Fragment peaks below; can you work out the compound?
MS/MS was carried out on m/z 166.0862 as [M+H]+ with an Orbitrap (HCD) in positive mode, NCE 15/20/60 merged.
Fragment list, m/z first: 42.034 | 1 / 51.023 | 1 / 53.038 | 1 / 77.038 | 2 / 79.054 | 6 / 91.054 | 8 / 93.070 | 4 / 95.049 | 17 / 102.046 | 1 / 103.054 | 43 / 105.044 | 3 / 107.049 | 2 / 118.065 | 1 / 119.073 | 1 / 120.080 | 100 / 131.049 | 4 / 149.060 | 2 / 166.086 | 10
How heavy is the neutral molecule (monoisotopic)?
165.0790
What's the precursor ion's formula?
C9H12NO2+
Annotate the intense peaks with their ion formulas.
131.049 C9H7O+, 120.080 C8H10N+, 103.054 C8H7+, 91.054 C7H7+, 79.054 C6H7+
What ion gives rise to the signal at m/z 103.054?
C8H7+
Name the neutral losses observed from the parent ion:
CH2O2 (formic acid (or H2O + CO)) to 120.080; C2H5NO2 (glycine) to 91.054
What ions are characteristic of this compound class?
120.080 = phenylalanine immonium; 91.054 = benzyl/tropylium; 77.038 = phenyl
Anyone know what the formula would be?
C9H11NO2
IHD?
5
Chemical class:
Amino acids, peptides, and analogues
Notes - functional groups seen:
carboxylic acid; primary amine; benzene ring
Inferred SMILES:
NC(Cc1ccccc1)C(=O)O
Can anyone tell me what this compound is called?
L-phenylalanine
Organisms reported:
Caenorhabditis elegans, Escherichia coli, Atractylodes lancea and others
